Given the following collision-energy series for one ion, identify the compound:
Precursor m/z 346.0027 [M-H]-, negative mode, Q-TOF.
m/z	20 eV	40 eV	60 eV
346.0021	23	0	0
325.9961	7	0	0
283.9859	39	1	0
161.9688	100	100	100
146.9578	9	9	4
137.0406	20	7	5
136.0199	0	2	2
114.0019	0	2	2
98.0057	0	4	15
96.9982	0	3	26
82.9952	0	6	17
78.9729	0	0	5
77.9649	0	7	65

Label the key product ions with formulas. 161.9688 C4H4NO2S2-, 137.0406 C8H6FO-, 77.9649 NO2S-
What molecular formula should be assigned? C13H11F2NO4S2
Title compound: (3S)-3-(2,4-difluorophenyl)-3-(thiophene-3-sulfonamido)propanoic acid
Predicted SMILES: O=C(O)CC(NS(=O)(=O)c1ccsc1)c1ccc(F)cc1F
